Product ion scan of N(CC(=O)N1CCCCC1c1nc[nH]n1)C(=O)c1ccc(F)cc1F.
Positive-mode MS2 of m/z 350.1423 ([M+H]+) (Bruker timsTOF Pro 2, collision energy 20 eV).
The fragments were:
84.082, 9 | 141.015, 4 | 153.114, 100 | 170.042, 6 | 198.037, 6 | 350.143, 5
CCS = 178.2
